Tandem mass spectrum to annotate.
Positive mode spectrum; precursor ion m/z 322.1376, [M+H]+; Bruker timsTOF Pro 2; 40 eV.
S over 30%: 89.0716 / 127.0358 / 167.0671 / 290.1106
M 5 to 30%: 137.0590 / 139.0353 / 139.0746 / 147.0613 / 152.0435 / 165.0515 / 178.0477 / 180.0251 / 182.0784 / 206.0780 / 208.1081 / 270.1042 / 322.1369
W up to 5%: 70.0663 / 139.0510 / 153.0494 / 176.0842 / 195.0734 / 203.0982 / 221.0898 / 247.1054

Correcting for [M+H]+, the parent compound comes out at 322.1376 - 1.0073 = 321.1303 Da.
Of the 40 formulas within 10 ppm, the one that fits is C16H17F2N3O2 (+4.5 ppm, RDBE 9).
Breaking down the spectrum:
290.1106 C15H14F2N3O+, loss of methanol (CH4O)
270.1042 C15H13FN3O+, loss of CH5FO
208.1081 C10H14N3O2+, loss of C6H4F2
182.0784 C10H10F2N+, loss of C6H8N2O2
167.0671 C10H9F2+, loss of C6H9N3O2
165.0515 C10H7F2+, loss of C6H11N3O2
127.0358 C7H5F2+, loss of C9H13N3O2
Fragmentation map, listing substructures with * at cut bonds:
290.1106 *Cc1nc(O)cc(N2CCCC2c2ccc(F)cc2F)n1
208.1081 *C1CCCN1c1cc(O)nc(COC)n1
182.0784 *N1CCCC1c1ccc(F)cc1F
167.0671 *CCCC(*)c1ccc(F)cc1F
Match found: C16H17F2N3O2 / COCc1nc(O)cc(N2CCCC2c2ccc(F)cc2F)n1
